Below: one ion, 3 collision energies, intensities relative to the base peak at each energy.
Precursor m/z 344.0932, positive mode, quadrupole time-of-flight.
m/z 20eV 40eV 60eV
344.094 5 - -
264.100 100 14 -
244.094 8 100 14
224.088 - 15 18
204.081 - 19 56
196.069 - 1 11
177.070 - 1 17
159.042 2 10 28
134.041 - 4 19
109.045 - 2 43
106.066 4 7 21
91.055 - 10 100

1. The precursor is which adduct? [M+H]+
2. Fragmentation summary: 264.100 C15H13F3N+; 224.088 C15H11FN+; 177.070 C14H9+; 159.042 C8H6F3+; 109.045 C7H6F+
3. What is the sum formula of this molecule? C16H16F3NO2S
4. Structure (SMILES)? CS(=O)(=O)Cc1ccccc1NCc1ccccc1C(F)(F)F
